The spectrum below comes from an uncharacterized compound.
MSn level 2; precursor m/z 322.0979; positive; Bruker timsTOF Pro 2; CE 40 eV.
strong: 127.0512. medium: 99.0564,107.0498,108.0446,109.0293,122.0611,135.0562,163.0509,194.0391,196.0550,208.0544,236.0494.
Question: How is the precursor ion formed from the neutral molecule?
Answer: [M+H]+
Question: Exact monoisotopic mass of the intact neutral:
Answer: 321.0896
Question: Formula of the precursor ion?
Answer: C13H16N5O3S+
Question: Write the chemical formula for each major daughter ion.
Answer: 236.0494 C10H10N3O2S+; 208.0544 C9H10N3OS+; 196.0550 C8H10N3OS+; 194.0391 C8H8N3OS+; 127.0512 C5H7N2O2+; 99.0564 C4H7N2O+
Question: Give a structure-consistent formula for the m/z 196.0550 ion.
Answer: C8H10N3OS+
Question: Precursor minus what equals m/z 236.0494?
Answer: C3H6N2O
Question: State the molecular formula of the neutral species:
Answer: C13H15N5O3S
Question: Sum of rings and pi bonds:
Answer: 9
Question: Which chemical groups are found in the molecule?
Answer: amide; urea; thioether; furan
Question: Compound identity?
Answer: 1-(2-{[4-methyl-5-(2-methylfuran-3-yl)-4H-1,2,4-triazol-3-yl]sulfanyl}acetyl)imidazolidin-2-one
Question: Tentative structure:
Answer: N1(C(=O)CSc2nnc(-c3ccoc3C)n2C)CCNC1=O
